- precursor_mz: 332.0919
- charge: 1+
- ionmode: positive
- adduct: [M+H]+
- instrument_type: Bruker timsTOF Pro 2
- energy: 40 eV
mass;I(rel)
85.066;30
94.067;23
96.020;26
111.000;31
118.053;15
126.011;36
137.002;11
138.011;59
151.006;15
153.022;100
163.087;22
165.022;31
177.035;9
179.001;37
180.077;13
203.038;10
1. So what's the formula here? C15H14ClN5O2
2. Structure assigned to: 3-(2-chlorophenyl)-5-{1-[(3-methyloxetan-3-yl)methyl]-1H-1,2,3-triazol-4-yl}-1,2,4-oxadiazole
3. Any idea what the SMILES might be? CC1(Cn2cc(-c3nc(-c4ccccc4Cl)no3)nn2)COC1
